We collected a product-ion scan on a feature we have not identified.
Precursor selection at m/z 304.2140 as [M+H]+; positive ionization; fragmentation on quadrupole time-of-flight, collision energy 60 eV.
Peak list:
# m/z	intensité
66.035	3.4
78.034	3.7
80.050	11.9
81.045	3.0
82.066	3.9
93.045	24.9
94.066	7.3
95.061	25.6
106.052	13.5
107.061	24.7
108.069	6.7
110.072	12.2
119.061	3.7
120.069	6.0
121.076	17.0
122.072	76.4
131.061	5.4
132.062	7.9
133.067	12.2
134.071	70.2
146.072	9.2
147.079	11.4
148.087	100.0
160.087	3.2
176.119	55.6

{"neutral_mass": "303.2059", "fragments": "148.087 C8H10N3+, 134.071 C7H8N3+, 122.072 C6H8N3+", "formula": "C16H25N5O", "smiles": "Cc1ccc(N2CCCC(NCC(=O)NCC3CC3)C2)nn1", "name": "N-(cyclopropylmethyl)-2-{[1-(6-methylpyridazin-3-yl)piperidin-3-yl]amino}acetamide"}
